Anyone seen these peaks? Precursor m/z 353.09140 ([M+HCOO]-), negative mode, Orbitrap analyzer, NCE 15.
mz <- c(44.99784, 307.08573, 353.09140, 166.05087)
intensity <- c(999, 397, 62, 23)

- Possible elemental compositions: C7H19Cl2FN6O2 (+0.5 ppm), C15H17ClN2O3 (+1.4 ppm), C14H17N2O4P (+2.0 ppm), C10H18Cl2N6O (+4.2 ppm); 27 CHNOPSFCl formulas within 5 ppm
- Formula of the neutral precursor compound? C15H17ClN2O3
- Molecular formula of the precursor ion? C16H18ClN2O5-
- Rings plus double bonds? 8
- Contained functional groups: alcohol; urea; benzene ring; furan; aryl chloride
- Write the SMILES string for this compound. O=C(NCCC(O)c1ccco1)NCc1ccc(Cl)cc1
